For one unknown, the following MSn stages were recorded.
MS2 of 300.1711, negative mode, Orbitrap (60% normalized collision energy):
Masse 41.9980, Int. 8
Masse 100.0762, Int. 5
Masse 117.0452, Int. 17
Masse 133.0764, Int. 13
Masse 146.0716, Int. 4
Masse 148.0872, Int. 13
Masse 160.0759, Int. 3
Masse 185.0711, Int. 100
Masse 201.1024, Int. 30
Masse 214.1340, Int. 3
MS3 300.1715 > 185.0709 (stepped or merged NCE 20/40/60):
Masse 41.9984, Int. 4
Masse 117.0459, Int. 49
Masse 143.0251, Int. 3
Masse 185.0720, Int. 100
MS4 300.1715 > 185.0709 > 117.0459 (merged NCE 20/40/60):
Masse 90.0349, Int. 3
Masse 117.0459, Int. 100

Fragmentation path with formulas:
C17H22N3O2- -(C6H13NO)-> C11H9N2O-
ADDUCT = [M-H]-
FORMULA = C17H23N3O2
SMILES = C(CCC)C(=O)NN=C(C)c1cccc(NC(=O)C2CC2)c1
